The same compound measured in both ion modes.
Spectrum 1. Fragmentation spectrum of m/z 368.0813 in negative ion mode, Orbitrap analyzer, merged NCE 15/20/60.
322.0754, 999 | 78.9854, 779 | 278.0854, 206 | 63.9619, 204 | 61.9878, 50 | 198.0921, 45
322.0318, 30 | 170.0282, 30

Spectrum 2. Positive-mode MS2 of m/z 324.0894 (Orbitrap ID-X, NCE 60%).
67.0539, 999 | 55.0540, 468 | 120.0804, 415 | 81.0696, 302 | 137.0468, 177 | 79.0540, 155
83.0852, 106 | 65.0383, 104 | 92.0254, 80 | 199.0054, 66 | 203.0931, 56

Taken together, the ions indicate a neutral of 323.0831 from 368.0813 as [M+HCOO]-, 323.0821 from 324.0894 as [M+H]+.
Formula: C15H17NO5S
Fragments: from the [M+HCOO]- precursor, 322.0754 C15H16NO5S-, 278.0854 C14H16NO3S-, 198.0921 C13H12NO-, 78.9854 CH3O2S-, 63.9619 O2S-
Smiles: CS(=O)(=O)c1cc(NC(=O)CC2C=CCC2)cc(C(=O)O)c1
